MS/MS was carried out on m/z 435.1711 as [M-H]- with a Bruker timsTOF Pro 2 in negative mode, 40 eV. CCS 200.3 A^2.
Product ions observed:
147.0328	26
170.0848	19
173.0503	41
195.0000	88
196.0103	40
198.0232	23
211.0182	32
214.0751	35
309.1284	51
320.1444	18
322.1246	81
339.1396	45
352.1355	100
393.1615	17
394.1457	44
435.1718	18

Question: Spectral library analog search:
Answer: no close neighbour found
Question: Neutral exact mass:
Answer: 436.1780
Question: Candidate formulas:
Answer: C20H28N4O5S (+0.8 ppm), C15H23F3N8O4 (-2.4 ppm), C17H26F6N2O4 (-3.0 ppm), C26H29O4P (-4.5 ppm); 190 CHNOPSFCl formulas within 10 ppm
Question: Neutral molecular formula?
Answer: C20H28N4O5S
Question: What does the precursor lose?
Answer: C2H3N (acetonitrile) to 394.1457
Question: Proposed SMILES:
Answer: o1nc(C)c(NC(=O)c2cccc(S(=O)(=O)N3CCN(C(CC)CO)CC3)c2)c1C
